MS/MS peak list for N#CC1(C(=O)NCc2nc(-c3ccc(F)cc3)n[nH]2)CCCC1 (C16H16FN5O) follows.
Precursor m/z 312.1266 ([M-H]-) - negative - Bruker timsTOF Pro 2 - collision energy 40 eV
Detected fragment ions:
```text
(217.0522 100)
(162.0465 71) "C8H5FN3-"
(189.0568 19) "C9H6FN4-"
(94.0663 10) "C6H8N-"
(92.0509 9) "C6H6N-"
(192.0569 8)
```
